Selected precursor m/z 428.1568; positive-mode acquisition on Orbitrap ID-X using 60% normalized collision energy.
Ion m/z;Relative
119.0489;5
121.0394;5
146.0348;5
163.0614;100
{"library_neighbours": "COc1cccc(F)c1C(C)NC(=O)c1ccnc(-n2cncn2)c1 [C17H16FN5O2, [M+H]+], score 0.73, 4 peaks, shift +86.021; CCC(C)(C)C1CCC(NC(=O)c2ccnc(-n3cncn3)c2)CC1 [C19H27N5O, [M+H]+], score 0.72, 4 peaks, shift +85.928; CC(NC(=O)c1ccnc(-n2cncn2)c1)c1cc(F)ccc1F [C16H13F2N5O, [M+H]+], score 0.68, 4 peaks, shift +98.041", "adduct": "[M+H]+", "formula": "C20H21N5O6", "fragments": "163.0614 C7H7N4O+; 146.0348 C7H4N3O+; 121.0394 C6H5N2O+; 119.0489 C8H7O+", "smiles": "NC1=NC(=O)C2C(CCc3ccc(C(=O)NC(CCC(=O)O)C(=O)O)cc3)=CN=C2N1", "name": "Pemetrexed (disodium hemipenta"}
